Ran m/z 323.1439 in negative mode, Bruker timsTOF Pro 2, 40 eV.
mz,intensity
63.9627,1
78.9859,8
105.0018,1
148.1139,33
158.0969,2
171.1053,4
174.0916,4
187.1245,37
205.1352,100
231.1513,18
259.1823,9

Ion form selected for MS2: [M-H]-
Uncharged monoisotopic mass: 324.1508
Looking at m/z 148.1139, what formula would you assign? C10H14N-
Molecular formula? C16H24N2O3S
From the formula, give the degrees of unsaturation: 6
Translate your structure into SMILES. Cc1cccc(C(C)C)c1NC(=O)CN1CCS(=O)(=O)CC1
